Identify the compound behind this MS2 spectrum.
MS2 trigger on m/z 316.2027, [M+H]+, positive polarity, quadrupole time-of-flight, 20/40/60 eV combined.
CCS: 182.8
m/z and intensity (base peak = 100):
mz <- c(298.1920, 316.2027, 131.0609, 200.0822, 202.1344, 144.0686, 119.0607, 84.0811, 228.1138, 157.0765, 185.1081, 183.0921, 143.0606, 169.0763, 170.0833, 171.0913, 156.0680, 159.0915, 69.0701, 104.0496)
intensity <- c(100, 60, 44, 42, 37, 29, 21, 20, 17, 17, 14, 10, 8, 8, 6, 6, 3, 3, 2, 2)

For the [M+H]+ case the neutral comes to 316.2027 - 1.0073 = 315.1954 Da.
10 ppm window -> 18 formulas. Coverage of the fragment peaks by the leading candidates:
C9H27FN7O2P +2.0 ppm, 69%
C18H25N3O2 +2.4 ppm, 99%
C8H23F2N9O2 +3.6 ppm, 71%
The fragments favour C18H25N3O2 (+2.4 ppm; RDBE 8).
Reading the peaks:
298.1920 C18H24N3O+, loss of water (H2O)
202.1344 C12H16N3+, loss of C6H10O2
200.0822 C11H10N3O+, loss of C7H16O
144.0686 C9H8N2+, loss of C9H18NO2
131.0609 C8H7N2+, loss of C10H19NO2
Annotation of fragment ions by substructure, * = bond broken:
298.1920 *C(CC(=O)N1CCC(c2c[nH]c3ncccc23)CC1)C(C)C
202.1344 *N1CCC(c2c[nH]c3ncccc23)CC1
131.0609 *C(*)c1c[nH]c2ncccc12
The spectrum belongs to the C18H25N3O2 compound CC(C)C(O)CC(=O)N1CCC(c2c[nH]c3ncccc23)CC1.
Stereochemistry: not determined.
